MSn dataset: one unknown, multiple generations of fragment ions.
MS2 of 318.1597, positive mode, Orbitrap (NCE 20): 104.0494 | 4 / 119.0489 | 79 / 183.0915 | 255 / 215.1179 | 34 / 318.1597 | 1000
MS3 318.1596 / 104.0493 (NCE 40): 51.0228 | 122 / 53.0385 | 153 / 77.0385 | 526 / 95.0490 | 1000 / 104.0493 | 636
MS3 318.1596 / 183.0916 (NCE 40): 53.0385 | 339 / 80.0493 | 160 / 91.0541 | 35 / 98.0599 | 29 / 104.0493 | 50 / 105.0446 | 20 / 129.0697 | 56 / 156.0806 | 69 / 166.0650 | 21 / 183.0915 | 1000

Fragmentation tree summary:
C20H20N3O+, minus C13H14N2O gives C7H6N+
C20H20N3O+, minus C8H9NO gives C12H11N2+
ADDUCT: [M+H]+
FORMULA: C20H19N3O
SMILES: Cc1ccccc1C(=O)NCCc1cnc(-c2ccccc2)nc1
NAME: 2-methyl-N-(2-(2-phenylpyrimidin-5-yl)ethyl)benzamide
